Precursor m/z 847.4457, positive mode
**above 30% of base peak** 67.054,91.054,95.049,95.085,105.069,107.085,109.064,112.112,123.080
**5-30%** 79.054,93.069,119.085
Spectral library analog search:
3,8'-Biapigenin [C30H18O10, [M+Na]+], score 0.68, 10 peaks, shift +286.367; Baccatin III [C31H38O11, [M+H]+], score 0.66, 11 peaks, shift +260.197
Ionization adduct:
[M+H]+
Neutral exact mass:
846.4415
Assigned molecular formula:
C46H62N4O11
Which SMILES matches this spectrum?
COC1C=COC2(C)Oc3c(C)c(O)c4c(c3C2=O)C2=NC3(CCN(CC(C)C)CC3)NC2=C(NC(=O)C(C)=CC=CC(C)C(O)C(C)C(O)C(C)C(OC(C)=O)C1C)C4=O
Proposed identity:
Rifabutin
Which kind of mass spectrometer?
Orbitrap ID-X
Energy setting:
60% (normalized)
